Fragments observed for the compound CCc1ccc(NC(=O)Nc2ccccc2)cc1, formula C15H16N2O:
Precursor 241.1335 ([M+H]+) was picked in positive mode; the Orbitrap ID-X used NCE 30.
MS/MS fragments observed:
241.1339 -- 14 | 148.0754 -- 2 | 122.0961 -- 45 | 120.0806 -- 3 | 94.0648 -- 100
